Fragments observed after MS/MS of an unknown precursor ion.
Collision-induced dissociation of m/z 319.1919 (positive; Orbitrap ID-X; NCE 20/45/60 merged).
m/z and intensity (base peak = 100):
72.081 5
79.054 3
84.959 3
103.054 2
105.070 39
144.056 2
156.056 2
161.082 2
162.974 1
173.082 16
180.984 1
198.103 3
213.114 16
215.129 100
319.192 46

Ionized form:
[M+H]+
Which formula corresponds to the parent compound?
C20H22N4
Which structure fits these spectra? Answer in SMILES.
CC(Nc1nc(N2CCCC2)nc2ccccc12)c1ccccc1
Proposed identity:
importazole
